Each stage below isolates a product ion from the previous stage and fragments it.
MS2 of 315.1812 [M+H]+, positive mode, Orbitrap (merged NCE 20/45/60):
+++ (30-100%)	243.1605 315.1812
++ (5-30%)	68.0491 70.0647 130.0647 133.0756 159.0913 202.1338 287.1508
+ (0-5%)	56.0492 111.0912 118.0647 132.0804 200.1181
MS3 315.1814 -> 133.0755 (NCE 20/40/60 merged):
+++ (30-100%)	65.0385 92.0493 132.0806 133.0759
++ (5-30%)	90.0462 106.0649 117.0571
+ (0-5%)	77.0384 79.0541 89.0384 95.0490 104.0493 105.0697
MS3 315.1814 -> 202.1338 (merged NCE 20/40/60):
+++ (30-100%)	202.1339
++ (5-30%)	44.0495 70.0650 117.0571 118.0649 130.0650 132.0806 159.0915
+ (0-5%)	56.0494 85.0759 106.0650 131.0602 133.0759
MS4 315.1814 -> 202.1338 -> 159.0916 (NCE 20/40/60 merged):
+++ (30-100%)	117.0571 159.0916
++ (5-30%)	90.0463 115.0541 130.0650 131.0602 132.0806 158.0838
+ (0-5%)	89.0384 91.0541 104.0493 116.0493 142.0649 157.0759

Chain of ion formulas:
C17H23N4O2+ -(C9H14N2O2)-> C8H9N2+
C17H23N4O2+ -(C5H7NO2)-> C12H16N3+ -(C2H5N)-> C10H11N2+
formula	C17H22N4O2
smiles	CCOC(=O)N1CCN(c2cc(C)nn2-c2ccccc2)CC1
name	Ethyl 4-(3-methyl-1-phenyl-1H-pyrazol-5-yl)piperazine-1-carboxylate
